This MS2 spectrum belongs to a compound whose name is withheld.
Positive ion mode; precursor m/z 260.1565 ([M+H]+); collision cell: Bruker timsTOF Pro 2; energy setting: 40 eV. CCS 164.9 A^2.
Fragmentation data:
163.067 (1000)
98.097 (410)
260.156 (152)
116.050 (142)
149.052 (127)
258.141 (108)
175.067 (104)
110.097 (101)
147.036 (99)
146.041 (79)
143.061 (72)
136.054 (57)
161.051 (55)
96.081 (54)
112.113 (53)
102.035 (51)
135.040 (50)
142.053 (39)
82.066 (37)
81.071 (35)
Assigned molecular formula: C15H18FN3. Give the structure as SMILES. N#Cc1ccc(N2CCN3CCCCC3C2)c(F)c1.
